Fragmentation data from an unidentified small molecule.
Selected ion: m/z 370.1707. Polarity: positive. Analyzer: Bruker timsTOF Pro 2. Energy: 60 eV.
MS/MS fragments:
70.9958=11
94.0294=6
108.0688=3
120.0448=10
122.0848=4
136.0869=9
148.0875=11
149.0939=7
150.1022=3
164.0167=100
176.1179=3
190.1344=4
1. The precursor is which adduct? [M+H]+
2. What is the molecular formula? C19H23N5OS
3. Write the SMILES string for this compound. CCc1cc(N2CCCC(NCc3cnc(-c4ccco4)s3)C2)ncn1
4. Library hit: 1-(6-ethylpyrimidin-4-yl)-N-{[2-(furan-2-yl)-1,3-thiazol-5-yl]methyl}piperidin-3-amine
